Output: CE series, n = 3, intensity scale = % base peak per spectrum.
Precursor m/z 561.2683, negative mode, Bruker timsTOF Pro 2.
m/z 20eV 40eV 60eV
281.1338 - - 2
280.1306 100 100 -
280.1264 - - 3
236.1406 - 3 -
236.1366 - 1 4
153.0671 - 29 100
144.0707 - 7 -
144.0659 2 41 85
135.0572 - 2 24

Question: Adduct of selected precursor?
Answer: [2M-H]-
Question: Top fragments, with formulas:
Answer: 280.1306 C13H18N3O4-, 144.0659 C6H10NO3-, 135.0572 C7H7N2O-
Question: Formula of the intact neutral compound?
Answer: C13H19N3O4
Question: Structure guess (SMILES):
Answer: Cc1n[nH]c(C)c1CC(=O)N1CCOC(CC(=O)O)C1
